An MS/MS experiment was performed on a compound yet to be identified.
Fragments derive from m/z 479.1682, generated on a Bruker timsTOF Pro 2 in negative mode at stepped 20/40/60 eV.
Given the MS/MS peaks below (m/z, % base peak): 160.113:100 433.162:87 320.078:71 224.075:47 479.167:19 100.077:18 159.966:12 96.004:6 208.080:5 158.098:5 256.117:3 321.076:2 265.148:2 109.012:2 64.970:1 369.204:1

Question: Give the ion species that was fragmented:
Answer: [M+HCOO]-
Question: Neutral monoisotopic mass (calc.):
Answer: 434.1698
Question: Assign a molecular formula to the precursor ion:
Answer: C23H31N2O5S2-
Question: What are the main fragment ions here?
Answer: 433.162 C22H29N2O3S2-; 320.078 C16H18NO2S2-; 224.075 C11H14NO2S-; 160.113 C11H14N-; 100.077 C5H10NO-
Question: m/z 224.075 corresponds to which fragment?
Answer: C11H14NO2S-
Question: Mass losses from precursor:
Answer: CH2O2 (formic acid from the adduct) to 433.162
Question: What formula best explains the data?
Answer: C22H30N2O3S2
Question: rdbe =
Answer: 9
Question: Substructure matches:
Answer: amide, aniline nitrogen, sulfonamide, benzene ring, thiophene
Question: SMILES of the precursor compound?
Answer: CC(C)C1CN(S(=O)(=O)c2ccc(CCNC(=O)C(C)(C)C)s2)c2ccccc21
